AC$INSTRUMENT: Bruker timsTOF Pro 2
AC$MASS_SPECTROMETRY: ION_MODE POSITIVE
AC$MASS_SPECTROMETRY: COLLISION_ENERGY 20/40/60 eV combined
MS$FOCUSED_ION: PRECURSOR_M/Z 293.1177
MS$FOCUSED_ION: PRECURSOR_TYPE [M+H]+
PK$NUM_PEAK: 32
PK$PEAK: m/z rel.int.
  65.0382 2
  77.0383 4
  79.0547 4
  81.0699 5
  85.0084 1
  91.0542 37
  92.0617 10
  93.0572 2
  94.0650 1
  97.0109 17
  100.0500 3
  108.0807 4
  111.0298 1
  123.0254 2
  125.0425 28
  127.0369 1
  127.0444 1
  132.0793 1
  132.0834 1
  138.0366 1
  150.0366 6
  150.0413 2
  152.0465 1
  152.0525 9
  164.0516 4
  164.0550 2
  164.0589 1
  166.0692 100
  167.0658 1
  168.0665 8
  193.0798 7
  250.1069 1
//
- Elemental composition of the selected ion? C12H17N6OS+
- Assign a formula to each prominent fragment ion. 193.0798 C10H13N2S+, 166.0692 C9H12NS+, 152.0525 C8H10NS+, 125.0425 C7H9S+, 97.0109 C5H5S+
- How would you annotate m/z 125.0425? C7H9S+
- Which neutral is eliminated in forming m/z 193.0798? C2H4N4O
- Which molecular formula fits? C12H16N6OS
- Structure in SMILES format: Cc1nc2c(s1)CCCC2CNC(=O)Cn1cnnn1
